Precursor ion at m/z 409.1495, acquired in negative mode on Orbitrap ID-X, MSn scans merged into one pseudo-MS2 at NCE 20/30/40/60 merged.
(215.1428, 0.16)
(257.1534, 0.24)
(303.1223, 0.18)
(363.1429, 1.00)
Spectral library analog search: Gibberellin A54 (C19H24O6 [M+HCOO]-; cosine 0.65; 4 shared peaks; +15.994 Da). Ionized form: [M+HCOO]-. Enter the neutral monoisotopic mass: 364.1522. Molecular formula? C19H24O7. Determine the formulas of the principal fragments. 363.1429 C19H23O7-; 303.1223 C17H19O5-; 257.1534 C17H21O2-. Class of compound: Lipids and lipid-like molecules > Prenol lipids > Diterpenoids. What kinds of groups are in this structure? carboxylic acid; lactone; alcohol. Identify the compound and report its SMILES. C12(C)C(=O)OC3(C(O)C(O)C1O)C1CCC4CC1(CC4=C)C(C(=O)O)C23. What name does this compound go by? Gibberellin A79.
